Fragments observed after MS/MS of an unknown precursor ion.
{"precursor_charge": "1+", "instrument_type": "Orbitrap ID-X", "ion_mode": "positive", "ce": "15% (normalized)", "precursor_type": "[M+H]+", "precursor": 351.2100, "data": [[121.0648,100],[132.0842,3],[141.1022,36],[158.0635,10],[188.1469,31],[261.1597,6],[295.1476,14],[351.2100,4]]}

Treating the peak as [M+H]+ leaves a neutral of 351.2100 - 1.0073 = 350.2027 Da.
Even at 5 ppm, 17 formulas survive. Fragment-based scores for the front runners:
C19H30N2O2S -0.2 ppm, 100%
C21H31ClO2 +4.2 ppm, 50%
C12H27FN8OS +4.2 ppm, 90%
C14H25F3N6O -4.2 ppm, 68%
Preferred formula C19H30N2O2S -- -0.2 ppm, RDBE 6, strongest fragment support.
Fragment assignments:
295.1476 C15H23N2O2S+, loss of butene (C4H8)
188.1469 C10H22NS+, loss of C9H9NO2
158.0635 C7H12NOS+, loss of C12H19NO
141.1022 C7H13N2O+, loss of C12H18OS
121.0648 C8H9O+, loss of C11H22N2OS; methoxybenzyl
Spectrum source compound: COc1ccc(CNC(=O)N2CCCCC2CSC(C)(C)C)cc1, C19H30N2O2S.
Mirror-image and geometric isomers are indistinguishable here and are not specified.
